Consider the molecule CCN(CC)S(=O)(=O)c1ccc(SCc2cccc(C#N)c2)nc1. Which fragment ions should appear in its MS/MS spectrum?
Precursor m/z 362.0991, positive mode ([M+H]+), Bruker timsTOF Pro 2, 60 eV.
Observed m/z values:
89.039=0.48 C7H5+, 90.035=0.02, 110.007=0.16 C5H4NS+, 116.050=1.00 C8H6N+
